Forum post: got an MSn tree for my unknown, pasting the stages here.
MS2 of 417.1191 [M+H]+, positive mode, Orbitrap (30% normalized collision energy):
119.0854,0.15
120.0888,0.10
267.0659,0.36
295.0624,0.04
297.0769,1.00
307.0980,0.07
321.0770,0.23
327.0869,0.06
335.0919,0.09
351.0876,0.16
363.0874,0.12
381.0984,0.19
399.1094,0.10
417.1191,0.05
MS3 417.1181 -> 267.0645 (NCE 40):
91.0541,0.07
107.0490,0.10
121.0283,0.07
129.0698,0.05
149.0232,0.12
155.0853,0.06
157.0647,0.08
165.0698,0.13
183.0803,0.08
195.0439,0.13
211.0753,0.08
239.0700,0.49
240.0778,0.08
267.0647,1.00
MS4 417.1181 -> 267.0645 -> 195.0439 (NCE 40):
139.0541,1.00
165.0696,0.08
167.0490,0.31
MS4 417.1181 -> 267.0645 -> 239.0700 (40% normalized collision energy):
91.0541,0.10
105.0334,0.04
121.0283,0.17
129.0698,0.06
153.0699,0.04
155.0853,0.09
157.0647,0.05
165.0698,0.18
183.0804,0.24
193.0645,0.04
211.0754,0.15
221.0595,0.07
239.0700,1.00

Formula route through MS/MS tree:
C21H21O9+ -(C5H10O5)-> C16H11O4+ -(CO)-> C15H11O3+
Q: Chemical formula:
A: C21H20O9
Q: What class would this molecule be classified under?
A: Isoflavonoids / Isoflavonoid C-glycosides
Q: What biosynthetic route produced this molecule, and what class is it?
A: Shikimates and Phenylpropanoids; Isoflavonoids
Q: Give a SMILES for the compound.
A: O=c1c(-c2ccc(O)cc2)coc2c(C3OC(CO)C(O)C(O)C3O)c(O)ccc12
Q: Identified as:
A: Puerarin
